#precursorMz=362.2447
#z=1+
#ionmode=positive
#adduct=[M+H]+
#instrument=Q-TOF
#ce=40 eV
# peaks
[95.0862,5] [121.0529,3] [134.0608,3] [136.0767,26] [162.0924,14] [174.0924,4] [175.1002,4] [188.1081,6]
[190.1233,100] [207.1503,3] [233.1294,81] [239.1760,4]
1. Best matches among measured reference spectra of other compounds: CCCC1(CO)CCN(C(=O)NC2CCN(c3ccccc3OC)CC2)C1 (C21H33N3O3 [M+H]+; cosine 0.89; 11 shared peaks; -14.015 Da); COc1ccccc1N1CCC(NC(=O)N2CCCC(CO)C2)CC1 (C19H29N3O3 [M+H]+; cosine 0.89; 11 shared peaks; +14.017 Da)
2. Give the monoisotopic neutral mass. 361.2365
3. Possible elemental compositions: C20H31N3O3 (+2.4 ppm), C13H28FN9O2 (+6.7 ppm), C17H32F5NO (-8.3 ppm), C18H30F3N3O (+9.2 ppm); 21 CHNOPSFCl formulas within 10 ppm
4. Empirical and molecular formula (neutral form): C20H31N3O3
5. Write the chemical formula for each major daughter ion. 239.1760 C13H23N2O2+, 233.1294 C13H17N2O2+, 190.1233 C12H16NO+, 188.1081 C12H14NO+, 174.0924 C11H12NO+, 162.0924 C10H12NO+, 136.0767 C8H10NO+, 95.0862 C7H11+
6. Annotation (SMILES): COc1ccccc1N1CCC(NC(=O)NCC2CCCC(O)C2)CC1
